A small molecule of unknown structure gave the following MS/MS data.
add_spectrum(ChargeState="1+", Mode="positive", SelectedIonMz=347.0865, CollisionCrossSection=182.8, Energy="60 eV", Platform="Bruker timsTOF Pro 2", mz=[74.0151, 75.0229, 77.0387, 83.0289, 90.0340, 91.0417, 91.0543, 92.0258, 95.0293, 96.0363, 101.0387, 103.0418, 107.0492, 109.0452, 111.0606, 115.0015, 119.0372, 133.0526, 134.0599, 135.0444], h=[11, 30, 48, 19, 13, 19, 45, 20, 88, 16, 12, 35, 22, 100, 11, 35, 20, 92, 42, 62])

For [M+H]+ the neutral molecule weighs 347.0865 - 1.0073 = 346.0792.
formula_candidates=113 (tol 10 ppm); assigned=C17H15FN2O3S; error=+1.4 ppm; rdbe=11
My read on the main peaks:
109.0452 C7H6F+, loss of C10H10N2O3S; fluorobenzyl
107.0492 C7H7O+, loss of C10H9FN2O2S
95.0293 C6H4F+, loss of C11H12N2O3S
92.0258 C6H4O+, loss of C11H12FN2O2S
91.0543 C7H7+, loss of C10H9FN2O3S
77.0387 C6H5+, loss of C11H11FN2O3S; phenyl
75.0229 C6H3+, loss of C11H13FN2O3S
Each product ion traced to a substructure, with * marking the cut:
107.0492 *c1ccc(OC)cc1
95.0293 *c1ccc(F)cc1
Annotation: COc1ccc(-c2nnc(SCCOc3ccc(F)cc3)o2)cc1, C17H15FN2O3S
